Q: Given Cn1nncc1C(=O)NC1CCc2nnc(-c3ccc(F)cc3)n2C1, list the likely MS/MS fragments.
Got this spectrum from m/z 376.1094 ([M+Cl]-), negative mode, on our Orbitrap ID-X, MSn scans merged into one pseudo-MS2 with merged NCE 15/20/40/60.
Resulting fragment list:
<peaks>
1) 340.133 [100] = C16H15FN7O-
2) 257.085 [33] = C13H10FN4O-
3) 128.072 [23]
4) 54.035 [19] = C3H4N-
5) 41.998 [13] = CNO-
6) 82.041 [9] = C3H4N3-
7) 214.078 [8] = C12H9FN3-
8) 280.074 [6] = C13H7FN7-
9) 132.012 [4]
10) 68.050 [3] = C4H6N-
</peaks>
